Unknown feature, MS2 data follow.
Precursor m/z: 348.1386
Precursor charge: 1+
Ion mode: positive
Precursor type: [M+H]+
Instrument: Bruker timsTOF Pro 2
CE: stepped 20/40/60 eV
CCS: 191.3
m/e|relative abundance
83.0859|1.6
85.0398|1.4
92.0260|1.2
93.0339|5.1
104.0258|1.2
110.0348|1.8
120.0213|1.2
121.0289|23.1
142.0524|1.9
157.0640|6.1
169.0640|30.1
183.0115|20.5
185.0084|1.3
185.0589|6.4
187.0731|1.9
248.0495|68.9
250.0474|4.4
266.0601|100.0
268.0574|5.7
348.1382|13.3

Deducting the [M+H]+ adduct from the precursor gives 348.1386 - 1.0073 = 347.1313 Da.
72 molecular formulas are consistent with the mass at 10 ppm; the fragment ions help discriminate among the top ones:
C14H22FN3O4S -0.5 ppm, 96%
C10H21N9OS2 +0.8 ppm, 84%
C15H15F2N7O +2.0 ppm, 96%
C17H21N3O3S +2.8 ppm, 98%
C12H22ClN7OS +5.2 ppm, 84%
Most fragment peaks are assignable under C17H21N3O3S, so it is kept (+2.8 ppm, RDBE 9).
Peak-by-peak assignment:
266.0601 C11H12N3O3S+, loss of C6H10
248.0495 C11H10N3O2S+, loss of C6H12O
183.0115 C8H7O3S+, loss of C9H15N3
All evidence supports C17H21N3O3S with the connectivity CS(=O)(=O)c1ccc(C(=O)Nc2ccnn2C2CCCCC2)cc1.
